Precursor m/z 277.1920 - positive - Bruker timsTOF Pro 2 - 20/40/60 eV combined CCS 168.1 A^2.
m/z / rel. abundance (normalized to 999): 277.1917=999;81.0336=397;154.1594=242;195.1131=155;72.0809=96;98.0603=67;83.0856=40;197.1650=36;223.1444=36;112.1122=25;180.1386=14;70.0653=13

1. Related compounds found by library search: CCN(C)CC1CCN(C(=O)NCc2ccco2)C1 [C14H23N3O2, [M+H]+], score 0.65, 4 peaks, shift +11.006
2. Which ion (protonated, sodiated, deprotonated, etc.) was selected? [M+H]+
3. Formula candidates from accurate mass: C13H25FN2O3 (-0.7 ppm), C16H24N2O2 (+3.4 ppm), C13H28N2O2S (-8.8 ppm); 9 CHNOPSFCl formulas within 10 ppm
4. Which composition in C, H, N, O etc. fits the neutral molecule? C16H24N2O2
5. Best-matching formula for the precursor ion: C16H25N2O2+
6. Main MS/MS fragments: 223.1444 C12H19N2O2+; 197.1650 C11H21N2O+; 195.1131 C10H15N2O2+; 154.1594 C10H20N+; 98.0603 C5H8NO+; 83.0856 C6H11+; 81.0336 C5H5O+; 72.0809 C4H10N+
7. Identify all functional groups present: urea; furan
8. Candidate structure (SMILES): O=C(NCc1ccoc1)N(CC1CC1)C1CCCCC1
